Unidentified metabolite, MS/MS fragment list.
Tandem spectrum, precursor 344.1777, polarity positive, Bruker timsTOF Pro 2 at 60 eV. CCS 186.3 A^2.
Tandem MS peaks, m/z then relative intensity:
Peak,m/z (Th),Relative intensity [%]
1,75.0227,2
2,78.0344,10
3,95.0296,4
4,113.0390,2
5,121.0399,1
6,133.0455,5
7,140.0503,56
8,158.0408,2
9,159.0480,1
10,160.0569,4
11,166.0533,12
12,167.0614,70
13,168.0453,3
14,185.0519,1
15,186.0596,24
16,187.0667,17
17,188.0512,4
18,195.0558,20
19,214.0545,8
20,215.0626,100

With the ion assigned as [M+H]+, the free molecule has mass 344.1777 - 1.0073 = 343.1704.
A 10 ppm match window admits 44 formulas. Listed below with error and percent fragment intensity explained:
C20H26NO2P +0.9 ppm, 94%
C19H22FN3O2 +2.4 ppm, 100%
C9H20F3N9O2 +3.5 ppm, 80%
C22H21N3O +5.7 ppm, 83%
C20H26NO2P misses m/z 95.0296; C19H22FN3O2 gets it as C6H4F+.
The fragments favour C19H22FN3O2 (+2.4 ppm; RDBE 10).
Product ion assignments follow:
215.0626 C12H8FN2O+, loss of C7H15NO
214.0545 C12H7FN2O+, loss of C7H16NO
195.0558 C12H7N2O+, loss of C7H16FNO
187.0667 C11H8FN2+, loss of C8H15NO2
186.0596 C11H7FN2+, loss of C8H16NO2
95.0296 C6H4F+, loss of C13H19N3O2
Verdict: N-(2-fluorophenyl)-3-(2-propylmorpholine-4-carbonyl)pyridin-2-amine, formula C19H22FN3O2, SMILES CCCC1CN(C(=O)c2cccnc2Nc2ccccc2F)CCO1.
